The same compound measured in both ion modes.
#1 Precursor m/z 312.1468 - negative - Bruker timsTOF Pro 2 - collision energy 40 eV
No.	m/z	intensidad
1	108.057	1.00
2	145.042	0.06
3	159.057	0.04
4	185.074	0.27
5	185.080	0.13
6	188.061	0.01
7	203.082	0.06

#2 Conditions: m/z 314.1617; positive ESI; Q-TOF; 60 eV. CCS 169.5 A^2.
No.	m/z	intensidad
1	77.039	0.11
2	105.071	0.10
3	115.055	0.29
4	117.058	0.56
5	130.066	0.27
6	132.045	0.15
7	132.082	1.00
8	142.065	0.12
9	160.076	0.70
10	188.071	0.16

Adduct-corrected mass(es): 313.1541 from 312.1468 as [M-H]-; 313.1544 from 314.1617 as [M+H]+.
Formula: C16H19N5O2
Fragments: from the [M-H]- precursor, 203.082 C11H11N2O2-; 185.074 C11H9N2O-; 159.057 C9H7N2O-; 145.042 C8H5N2O-; 108.057 C5H6N3-
Smiles: c1cccc(N2CCCC2=O)c1C(=O)NC(C)c1nnc(C)[nH]1
